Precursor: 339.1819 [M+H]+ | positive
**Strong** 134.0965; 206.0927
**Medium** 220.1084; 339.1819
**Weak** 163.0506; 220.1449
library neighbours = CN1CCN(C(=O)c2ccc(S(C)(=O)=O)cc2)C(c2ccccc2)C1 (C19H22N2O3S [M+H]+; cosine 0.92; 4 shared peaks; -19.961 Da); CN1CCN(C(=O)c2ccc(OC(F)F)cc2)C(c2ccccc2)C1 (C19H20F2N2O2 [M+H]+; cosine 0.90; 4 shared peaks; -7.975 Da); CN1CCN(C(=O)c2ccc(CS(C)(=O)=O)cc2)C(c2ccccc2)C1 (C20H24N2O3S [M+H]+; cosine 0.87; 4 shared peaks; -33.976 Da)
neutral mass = 338.1743
candidate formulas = C19H22N4O2 (+1.0 ppm), C11H23F5N4O2 (+1.5 ppm), C14H22F4N4O (+4.9 ppm), C18H26O6 (+5.0 ppm), C15H30O6S (-5.0 ppm); 21 CHNOPSFCl formulas within 5 ppm
formula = C19H22N4O2
fragments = 220.1084 C11H14N3O2+, 206.0927 C10H12N3O2+, 134.0965 C9H12N+
rdbe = 11
smiles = CNC(=O)c1ccc(C(=O)N2CCN(C)CC2c2ccccc2)cn1
instrument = Orbitrap ID-X
collision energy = 20% (normalized)
